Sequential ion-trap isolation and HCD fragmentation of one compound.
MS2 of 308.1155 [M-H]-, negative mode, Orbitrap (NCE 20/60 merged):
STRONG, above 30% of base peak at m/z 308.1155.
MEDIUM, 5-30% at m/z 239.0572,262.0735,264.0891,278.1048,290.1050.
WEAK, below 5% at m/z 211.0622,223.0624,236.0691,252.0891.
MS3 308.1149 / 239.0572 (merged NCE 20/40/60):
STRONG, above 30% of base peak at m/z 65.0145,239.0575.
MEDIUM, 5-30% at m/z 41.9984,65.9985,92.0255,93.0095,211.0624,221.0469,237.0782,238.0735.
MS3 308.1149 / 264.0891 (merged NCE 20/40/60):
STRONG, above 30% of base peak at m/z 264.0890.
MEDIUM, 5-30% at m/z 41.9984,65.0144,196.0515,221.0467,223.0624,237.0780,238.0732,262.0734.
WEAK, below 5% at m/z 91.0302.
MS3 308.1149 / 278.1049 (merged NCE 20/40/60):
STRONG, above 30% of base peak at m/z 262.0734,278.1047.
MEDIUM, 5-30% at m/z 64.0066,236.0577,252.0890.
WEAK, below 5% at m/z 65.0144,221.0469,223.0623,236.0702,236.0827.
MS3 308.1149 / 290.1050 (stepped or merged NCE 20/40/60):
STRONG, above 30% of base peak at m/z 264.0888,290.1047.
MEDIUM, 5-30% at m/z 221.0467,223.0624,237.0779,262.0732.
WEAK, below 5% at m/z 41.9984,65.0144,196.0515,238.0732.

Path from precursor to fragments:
C16H14N5O2-, minus C2H4O gives C14H10N5O-
C16H14N5O2-, minus CH2O gives C15H12N5O-
C16H14N5O2-, minus H2O gives C16H12N5O-
{"formula": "C16H15N5O2", "smiles": "O=c1nc(-c2ccccc2)[nH]c2nc(N3CCOCC3)ncc12"}
